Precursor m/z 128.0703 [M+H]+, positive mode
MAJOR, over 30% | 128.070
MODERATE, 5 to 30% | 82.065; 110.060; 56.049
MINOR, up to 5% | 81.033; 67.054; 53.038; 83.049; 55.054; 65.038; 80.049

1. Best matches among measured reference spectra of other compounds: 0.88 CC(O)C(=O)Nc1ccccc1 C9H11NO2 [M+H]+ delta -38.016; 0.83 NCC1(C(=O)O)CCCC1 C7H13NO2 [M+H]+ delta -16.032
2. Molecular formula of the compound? C6H9NO2
3. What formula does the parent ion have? C6H10NO2+
4. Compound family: Organic acids and derivatives > Carboxylic acids and derivatives
5. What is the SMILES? O=C(O)C12CC(CN1)C2
6. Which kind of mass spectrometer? Orbitrap ID-X
7. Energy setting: NCE 20
